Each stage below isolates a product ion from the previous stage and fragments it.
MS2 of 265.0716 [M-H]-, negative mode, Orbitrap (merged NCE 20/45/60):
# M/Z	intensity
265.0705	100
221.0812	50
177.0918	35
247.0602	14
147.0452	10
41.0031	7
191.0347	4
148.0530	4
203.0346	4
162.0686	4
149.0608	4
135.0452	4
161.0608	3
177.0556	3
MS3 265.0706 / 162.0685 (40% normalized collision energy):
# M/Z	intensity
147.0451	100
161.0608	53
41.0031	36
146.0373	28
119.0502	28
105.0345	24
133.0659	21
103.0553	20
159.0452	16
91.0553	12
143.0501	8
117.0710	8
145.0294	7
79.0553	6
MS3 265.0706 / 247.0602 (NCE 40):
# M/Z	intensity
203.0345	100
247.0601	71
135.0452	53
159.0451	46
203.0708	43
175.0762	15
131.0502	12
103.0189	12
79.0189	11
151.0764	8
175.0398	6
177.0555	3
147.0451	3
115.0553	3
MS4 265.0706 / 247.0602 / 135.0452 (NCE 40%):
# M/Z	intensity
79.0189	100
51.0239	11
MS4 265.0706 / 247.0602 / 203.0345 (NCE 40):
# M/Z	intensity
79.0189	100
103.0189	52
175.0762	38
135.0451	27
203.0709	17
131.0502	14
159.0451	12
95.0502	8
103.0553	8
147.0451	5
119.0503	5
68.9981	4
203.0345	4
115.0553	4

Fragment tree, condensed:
C13H13O6-, minus C3H3O4 gives C10H10O2-
C13H13O6-, minus H2O gives C13H11O5-, minus C5H4O3 gives C8H7O2-
C13H13O6-, minus H2O gives C13H11O5-, minus C2H4O gives C11H7O4-
- Neutral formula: C13H14O6
- SMILES: Cc1c(O)c(C(=O)O)c(O)c2c1C(C)C(C)OC2=O
- Compound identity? Dihydrocitrinone
- Natural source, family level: Trichocomaceae
